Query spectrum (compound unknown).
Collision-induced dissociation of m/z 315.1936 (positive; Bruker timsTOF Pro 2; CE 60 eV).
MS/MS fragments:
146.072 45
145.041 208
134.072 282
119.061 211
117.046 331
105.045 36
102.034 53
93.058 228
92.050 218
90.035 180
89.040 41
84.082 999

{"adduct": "[M+H]+", "precursor_ion": "C16H23N6O+", "formula": "C16H22N6O", "smiles": "CC(C)n1nnnc1-c1cccc(NC(=O)C2CCCNC2)c1"}
